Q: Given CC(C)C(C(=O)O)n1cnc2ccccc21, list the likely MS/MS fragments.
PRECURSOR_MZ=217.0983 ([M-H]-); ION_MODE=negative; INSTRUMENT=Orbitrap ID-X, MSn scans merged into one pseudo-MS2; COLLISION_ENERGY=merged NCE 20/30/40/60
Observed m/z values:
mz,intensity,formula
41.014,11,
117.046,100,C7H5N2-
130.053,3,C8H6N2-
157.077,6,C10H9N2-
173.108,16,C11H13N2-
217.098,7,C12H13N2O2-
